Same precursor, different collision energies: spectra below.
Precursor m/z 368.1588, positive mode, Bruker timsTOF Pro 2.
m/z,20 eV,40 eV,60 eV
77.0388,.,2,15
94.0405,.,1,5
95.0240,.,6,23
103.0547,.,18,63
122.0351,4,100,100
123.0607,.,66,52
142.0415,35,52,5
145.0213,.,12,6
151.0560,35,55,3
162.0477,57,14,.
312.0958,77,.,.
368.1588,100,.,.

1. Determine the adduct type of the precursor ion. [M+H]+
2. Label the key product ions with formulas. 312.0958 C14H13F3N3O2+; 162.0477 C5H6F2N3O+; 145.0213 C5H3F2N2O+; 142.0415 C5H5FN3O+; 123.0607 C8H8F+; 103.0547 C8H7+; 77.0388 C6H5+
3. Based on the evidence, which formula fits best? C18H20F3N3O2
4. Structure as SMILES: CC(C)Cn1ncc(C(=O)NC2c3cccc(F)c3OC2C)c1C(F)F
